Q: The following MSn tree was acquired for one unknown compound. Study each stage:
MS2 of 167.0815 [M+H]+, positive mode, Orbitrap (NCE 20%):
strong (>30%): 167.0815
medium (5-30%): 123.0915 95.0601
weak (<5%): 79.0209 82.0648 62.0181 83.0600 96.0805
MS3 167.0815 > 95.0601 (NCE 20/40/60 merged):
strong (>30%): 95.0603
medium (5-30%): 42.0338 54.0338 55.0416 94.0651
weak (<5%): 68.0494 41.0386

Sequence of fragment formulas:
C8H11N2O2+ -(C3H4O2)-> C5H7N2+
1. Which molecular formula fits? C8H10N2O2
2. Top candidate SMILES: Cn1ncc(C2CC2)c1C(=O)O
